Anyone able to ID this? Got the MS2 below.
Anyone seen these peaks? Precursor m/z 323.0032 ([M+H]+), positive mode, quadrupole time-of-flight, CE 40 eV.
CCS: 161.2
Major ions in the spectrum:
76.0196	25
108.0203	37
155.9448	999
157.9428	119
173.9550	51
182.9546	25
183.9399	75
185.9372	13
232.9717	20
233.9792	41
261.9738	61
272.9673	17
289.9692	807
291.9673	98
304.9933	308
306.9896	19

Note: [M+H]+ assumed; M = 323.0032 - 1.0073 = 321.9959 Da.
Allowing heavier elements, C13H11BrN2O3 fits at +1.9 ppm (RDBE 9).
How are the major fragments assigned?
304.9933 C13H10BrN2O2+, loss of water (H2O)
289.9692 C12H7BrN2O2+, loss of CH5O
261.9738 C11H7BrN2O+, loss of C2H5O2
183.9399 C6H3BrNO+, loss of C7H9NO2
155.9448 C5H3BrN+, loss of C8H9NO3
108.0203 C6H4O2+, loss of C7H8BrN2O
Parts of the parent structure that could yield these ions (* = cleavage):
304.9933 *c1c(NC(=O)c2ccc(Br)cn2)cccc1OC
289.9692 *c1cccc(NC(=O)c2ccc(Br)cn2)c1O
183.9399 *C(=O)c1ccc(Br)cn1
155.9448 *c1ccc(Br)cn1
The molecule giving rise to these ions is COc1cccc(NC(=O)c2ccc(Br)cn2)c1O (C13H11BrN2O3).
